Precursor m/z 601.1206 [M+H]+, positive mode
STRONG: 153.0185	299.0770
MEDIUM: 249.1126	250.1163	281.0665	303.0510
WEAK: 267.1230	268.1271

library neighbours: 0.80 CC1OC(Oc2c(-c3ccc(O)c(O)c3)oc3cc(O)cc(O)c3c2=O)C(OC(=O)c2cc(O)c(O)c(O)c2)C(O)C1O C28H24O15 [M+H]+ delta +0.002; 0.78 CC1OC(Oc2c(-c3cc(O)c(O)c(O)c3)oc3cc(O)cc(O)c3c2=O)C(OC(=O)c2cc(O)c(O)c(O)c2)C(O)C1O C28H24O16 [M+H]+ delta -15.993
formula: C28H24O15
fragments: 303.0510 C15H11O7+, 299.0770 C13H15O8+, 281.0665 C13H13O7+, 153.0185 C7H5O4+
rdbe: 17
groups: ester, phenol, alcohol, benzene ring
smiles: CC1OC(Oc2c(-c3ccc(O)c(O)c3)oc3cc(O)cc(O)c3c2=O)C(O)C(OC(=O)c2cc(O)c(O)c(O)c2)C1O
name: 3''-Galloylquercitrin
instrument: Orbitrap ID-X
collision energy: 15% (normalized)
